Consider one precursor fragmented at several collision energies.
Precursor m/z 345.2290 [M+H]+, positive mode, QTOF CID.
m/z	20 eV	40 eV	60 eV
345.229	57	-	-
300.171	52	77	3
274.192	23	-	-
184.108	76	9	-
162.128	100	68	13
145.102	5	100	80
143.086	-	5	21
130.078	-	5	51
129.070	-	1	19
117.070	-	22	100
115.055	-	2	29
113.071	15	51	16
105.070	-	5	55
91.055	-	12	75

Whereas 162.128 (C11H16N+) is the most intense fragment under gentle conditions, 117.070 (C9H9+) prevails under harsh ones.
1. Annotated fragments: 300.171 C17H22N3O2+; 274.192 C16H24N3O+; 184.108 C8H14N3O2+; 162.128 C11H16N+; 145.102 C11H13+; 143.086 C11H11+; 130.078 C10H10+; 129.070 C10H9+
2. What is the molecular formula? C19H28N4O2
3. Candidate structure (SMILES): CC1(C)CN(C(=O)NC2CCN(C(=O)NCC)C2)Cc2ccccc21
